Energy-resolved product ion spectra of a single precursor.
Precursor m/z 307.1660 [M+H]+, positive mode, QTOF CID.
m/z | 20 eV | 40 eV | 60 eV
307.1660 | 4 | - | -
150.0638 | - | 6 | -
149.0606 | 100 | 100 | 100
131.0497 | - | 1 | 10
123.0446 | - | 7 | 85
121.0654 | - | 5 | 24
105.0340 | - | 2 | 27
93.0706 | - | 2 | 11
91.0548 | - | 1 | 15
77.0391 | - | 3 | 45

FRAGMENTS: 149.0606 C9H9O2+; 123.0446 C7H7O2+; 121.0654 C8H9O+; 105.0340 C7H5O+; 93.0706 C7H9+; 91.0548 C7H7+; 77.0391 C6H5+
FORMULA: C16H22N2O4
SMILES: COCC1(C(N)=O)CCCN1Cc1ccc2c(c1)OCCO2
